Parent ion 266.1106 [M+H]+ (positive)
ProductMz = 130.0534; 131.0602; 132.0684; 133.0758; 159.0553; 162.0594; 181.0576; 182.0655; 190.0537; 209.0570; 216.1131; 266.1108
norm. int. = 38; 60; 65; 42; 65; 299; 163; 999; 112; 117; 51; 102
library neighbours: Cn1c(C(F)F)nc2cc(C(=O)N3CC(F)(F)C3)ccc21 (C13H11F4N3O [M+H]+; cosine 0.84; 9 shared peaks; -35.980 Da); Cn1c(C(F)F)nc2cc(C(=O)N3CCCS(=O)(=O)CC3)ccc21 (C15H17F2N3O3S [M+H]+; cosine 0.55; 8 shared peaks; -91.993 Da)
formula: C13H13F2N3O
smiles: FC(F)c1nc2cc(C(=O)NC3CC3)ccc2n1C
name: N-cyclopropyl-2-(difluoromethyl)-1-methyl-1H-1,3-benzodiazole-5-carboxamide
instrument: Bruker timsTOF Pro 2
collision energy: 40 eV
ccs: 161.5
